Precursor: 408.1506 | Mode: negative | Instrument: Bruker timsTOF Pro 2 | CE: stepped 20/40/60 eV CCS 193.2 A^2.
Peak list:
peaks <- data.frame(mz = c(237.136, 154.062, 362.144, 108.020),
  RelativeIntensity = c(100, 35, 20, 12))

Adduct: [M+HCOO]-
Formula: C14H20F3N5O3
Fragments: 362.144 C14H19F3N5O3-, 237.136 C11H17N4O2-, 154.062 C6H8N3O2-, 108.020 C4H2N3O-
Smiles: CCOC(=O)c1c[nH]n(C2CCN(C(=O)NCC(F)(F)F)CC2)c1=N
